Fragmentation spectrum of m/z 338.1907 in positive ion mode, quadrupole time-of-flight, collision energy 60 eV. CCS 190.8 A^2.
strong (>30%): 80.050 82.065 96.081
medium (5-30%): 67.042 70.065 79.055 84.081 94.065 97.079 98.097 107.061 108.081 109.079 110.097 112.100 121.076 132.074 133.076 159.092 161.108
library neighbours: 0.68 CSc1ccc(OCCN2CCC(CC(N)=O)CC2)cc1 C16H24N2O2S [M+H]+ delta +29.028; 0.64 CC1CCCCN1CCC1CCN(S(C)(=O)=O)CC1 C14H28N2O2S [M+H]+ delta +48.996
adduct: [M+H]+
formula: C17H27N3O2S
groups: sulfone; tertiary amine; pyridine; pyrrolidine
smiles: CN1C2CCC1CN(c1ccc(S(=O)(=O)C(C)(C)C)nc1)CC2
